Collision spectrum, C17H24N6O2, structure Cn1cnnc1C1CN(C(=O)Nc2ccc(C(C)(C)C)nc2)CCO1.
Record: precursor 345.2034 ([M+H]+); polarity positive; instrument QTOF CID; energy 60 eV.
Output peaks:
| m/z | rel. int. | ion |
|---|---|---|
| 84.056 | 119 | C3H6N3+ |
| 86.061 | 70 | C4H8NO+ |
| 96.057 | 32 | C4H6N3+ |
| 98.072 | 45 | C4H8N3+ |
| 121.040 | 42 | C6H5N2O+ |
| 133.040 | 35 | C7H5N2O+ |
| 134.048 | 148 | C5H4N5+ |
| 147.056 | 435 | C8H7N2O+ |
| 161.072 | 514 | C9H9N2O+ |
| 162.079 | 999 | C7H8N5+ |
| 169.109 | 38 | C7H13N4O+ |
| 177.103 | 649 | C10H13N2O+ |
CCS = 185.2
